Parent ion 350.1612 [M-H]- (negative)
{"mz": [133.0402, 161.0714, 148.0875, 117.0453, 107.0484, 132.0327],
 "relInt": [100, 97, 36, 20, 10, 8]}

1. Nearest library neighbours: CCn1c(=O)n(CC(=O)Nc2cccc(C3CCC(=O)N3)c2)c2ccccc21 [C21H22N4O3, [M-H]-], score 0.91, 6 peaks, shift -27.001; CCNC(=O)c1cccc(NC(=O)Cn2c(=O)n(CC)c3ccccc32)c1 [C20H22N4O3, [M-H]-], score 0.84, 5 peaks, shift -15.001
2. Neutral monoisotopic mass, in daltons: 351.1695
3. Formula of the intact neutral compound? C19H21N5O2
4. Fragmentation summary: 161.0714 C9H9N2O-, 148.0875 C8H10N3-, 133.0402 C7H5N2O-, 117.0453 C7H5N2-, 107.0484 C5H5N3-
5. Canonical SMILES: CCn1c(=O)n(CC(=O)Nc2cnc(CC3CC3)nc2)c2ccccc21
6. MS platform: Orbitrap ID-X
7. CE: NCE 60
